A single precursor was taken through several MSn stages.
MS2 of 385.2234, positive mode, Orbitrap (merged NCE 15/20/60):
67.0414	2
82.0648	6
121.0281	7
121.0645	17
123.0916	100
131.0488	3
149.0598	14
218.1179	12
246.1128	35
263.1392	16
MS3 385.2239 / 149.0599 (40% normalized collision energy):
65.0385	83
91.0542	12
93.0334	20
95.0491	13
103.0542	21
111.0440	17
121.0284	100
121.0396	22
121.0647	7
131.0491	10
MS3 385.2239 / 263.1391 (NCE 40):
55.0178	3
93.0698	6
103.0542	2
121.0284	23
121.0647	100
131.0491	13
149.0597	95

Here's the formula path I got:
C21H29N4O3+, minus C12H20N4O gives C9H9O2+
C21H29N4O3+, minus C7H10N2 gives C14H19N2O3+
What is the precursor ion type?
[M+H]+
What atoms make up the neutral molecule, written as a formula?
C21H28N4O3
Structure, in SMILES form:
CCOc1ccccc1C(=O)N1CCCC1C(=O)NC(C)c1cn(C)nc1C
Compound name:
N-[1-(1,3-dimethyl-1H-pyrazol-4-yl)ethyl]-1-(2-ethoxybenzoyl)pyrrolidine-2-carboxamide
